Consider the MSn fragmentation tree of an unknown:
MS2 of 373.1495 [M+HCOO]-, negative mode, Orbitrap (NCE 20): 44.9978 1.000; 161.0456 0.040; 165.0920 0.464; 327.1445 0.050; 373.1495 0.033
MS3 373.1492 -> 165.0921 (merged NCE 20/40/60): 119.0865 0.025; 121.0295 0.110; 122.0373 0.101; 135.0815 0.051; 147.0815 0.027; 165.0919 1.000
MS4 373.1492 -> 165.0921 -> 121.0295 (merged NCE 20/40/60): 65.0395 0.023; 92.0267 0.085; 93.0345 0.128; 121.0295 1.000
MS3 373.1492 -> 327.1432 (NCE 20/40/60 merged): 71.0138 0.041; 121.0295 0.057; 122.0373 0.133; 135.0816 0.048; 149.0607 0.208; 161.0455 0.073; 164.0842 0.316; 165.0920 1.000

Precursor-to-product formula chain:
C17H25O9- -(C7H12O7)-> C10H13O2- -(C3H8)-> C7H5O2-
C17H25O9- -(CH2O2)-> C16H23O7-
formula: C16H24O7
smiles: CC(C)c1ccc(CO)cc1OC1OC(CO)C(O)C(O)C1O
